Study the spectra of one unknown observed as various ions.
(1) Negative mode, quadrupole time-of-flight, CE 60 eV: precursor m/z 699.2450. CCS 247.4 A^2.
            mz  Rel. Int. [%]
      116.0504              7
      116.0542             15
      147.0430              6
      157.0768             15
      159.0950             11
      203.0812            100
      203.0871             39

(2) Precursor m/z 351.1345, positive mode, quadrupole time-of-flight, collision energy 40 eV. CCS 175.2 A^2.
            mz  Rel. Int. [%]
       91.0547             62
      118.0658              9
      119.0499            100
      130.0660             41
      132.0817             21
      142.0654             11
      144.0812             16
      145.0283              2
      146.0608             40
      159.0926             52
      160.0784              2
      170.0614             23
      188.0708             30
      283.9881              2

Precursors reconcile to 350.1261 from 699.2450 as [2M-H]-, 350.1272 from 351.1345 as [M+H]+.
1. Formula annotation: C20H18N2O4
2. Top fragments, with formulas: from the [M+H]+ precursor, 159.0926 C10H11N2+, 146.0608 C9H8NO+, 130.0660 C9H8N+, 119.0499 C8H7O+, 91.0547 C7H7+
3. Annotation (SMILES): O=C(O)C(Cc1c[nH]c2ccccc12)NC(=O)C1COc2ccccc21
